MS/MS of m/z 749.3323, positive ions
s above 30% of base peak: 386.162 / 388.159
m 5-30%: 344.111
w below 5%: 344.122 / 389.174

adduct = [2M+Na]+
neutral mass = 363.1714
formula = C19H26ClN3O2
instrument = Bruker timsTOF Pro 2
collision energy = 60 eV
ccs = 259.0
